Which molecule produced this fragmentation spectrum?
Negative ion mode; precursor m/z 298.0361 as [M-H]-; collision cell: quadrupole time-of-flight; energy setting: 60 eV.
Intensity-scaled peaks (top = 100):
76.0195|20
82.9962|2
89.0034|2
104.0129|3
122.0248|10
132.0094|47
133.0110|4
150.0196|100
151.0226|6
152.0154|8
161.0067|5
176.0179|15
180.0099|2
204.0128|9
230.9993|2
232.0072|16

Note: [M-H]- assumed; M = 298.0361 + 1.0073 = 299.0434 Da.
Accurate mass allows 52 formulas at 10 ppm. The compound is C13H11F2NO3S (+2.0 ppm, 8 rings plus double bonds).
My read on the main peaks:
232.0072 C11H6NO3S-, loss of C2H4F2
204.0128 C10H6NO2S-, loss of C3H4F2O
152.0154 C7H3FNO2-, loss of C6H7FOS
Everything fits COc1ccc(NC(=O)c2ccsc2)cc1OC(F)F, a C13H11F2NO3S molecule.
